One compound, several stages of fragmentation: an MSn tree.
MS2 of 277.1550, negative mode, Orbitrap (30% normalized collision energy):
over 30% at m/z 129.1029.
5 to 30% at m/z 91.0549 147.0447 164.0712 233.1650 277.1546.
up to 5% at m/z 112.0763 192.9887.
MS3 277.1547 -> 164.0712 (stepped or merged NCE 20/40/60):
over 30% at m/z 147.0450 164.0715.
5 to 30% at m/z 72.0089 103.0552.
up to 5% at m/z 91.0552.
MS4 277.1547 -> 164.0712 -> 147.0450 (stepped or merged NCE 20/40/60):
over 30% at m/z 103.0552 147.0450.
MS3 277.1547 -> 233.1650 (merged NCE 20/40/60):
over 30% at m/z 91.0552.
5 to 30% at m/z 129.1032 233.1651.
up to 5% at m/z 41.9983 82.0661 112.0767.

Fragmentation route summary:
C15H21N2O3- -(C6H11NO)-> C9H10NO2- -(H3N)-> C9H7O2-
C15H21N2O3- -(CO2)-> C14H21N2O-
{"adduct": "[M-H]-", "formula": "C15H22N2O3", "class": "Amino acids, peptides, and analogues", "smiles": "C(=O)(O)C(Cc1ccccc1)NC(=O)C(N)CC(C)C", "name": "H-leu-phe-oh"}
